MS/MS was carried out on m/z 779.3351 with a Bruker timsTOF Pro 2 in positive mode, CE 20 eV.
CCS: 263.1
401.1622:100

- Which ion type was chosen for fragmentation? [2M+Na]+
- What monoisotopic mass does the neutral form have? 378.1726
- Formula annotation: C18H26N4O3S
- Composition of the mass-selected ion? C36H52N8NaO6S2+
